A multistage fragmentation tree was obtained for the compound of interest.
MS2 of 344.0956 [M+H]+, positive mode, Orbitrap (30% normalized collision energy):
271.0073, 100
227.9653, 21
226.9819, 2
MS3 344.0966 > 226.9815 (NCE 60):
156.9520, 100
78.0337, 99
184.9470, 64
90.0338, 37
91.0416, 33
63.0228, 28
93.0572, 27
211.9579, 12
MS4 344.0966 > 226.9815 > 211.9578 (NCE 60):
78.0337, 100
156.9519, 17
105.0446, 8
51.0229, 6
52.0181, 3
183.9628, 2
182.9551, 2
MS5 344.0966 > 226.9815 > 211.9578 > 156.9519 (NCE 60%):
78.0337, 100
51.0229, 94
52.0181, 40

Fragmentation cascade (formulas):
C14H23BrN3O2+ -(C6H15NO)-> C8H8BrN2O+ -(CH3)-> C7H5BrN2O+ -(C2HNO)-> C5H4BrN+
Write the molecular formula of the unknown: C14H22BrN3O2
Q: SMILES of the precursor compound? CCN(CC)CCNC(=O)c1cc(Br)c(N)cc1OC
Identify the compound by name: bromopride
